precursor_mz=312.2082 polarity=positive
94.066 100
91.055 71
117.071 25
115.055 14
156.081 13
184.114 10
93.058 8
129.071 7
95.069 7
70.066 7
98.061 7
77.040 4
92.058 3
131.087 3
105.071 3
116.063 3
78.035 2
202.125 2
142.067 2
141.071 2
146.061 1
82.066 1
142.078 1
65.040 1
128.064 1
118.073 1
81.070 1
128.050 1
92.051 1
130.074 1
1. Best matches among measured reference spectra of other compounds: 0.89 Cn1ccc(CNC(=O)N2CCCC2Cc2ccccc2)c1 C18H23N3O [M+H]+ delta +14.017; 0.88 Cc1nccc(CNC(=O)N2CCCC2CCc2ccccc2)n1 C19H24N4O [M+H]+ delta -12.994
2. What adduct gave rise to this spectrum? [M+H]+
3. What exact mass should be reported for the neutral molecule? 311.1998
4. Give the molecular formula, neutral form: C19H25N3O
5. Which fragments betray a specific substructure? 91.055 = benzyl/tropylium, 77.040 = phenyl, 70.066 = pyrrolinium (proline/pyrrolidine immonium)
6. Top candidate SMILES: Cn1cccc1CNC(=O)N1CCCC1CCc1ccccc1
7. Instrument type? Bruker timsTOF Pro 2
8. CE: 60 eV
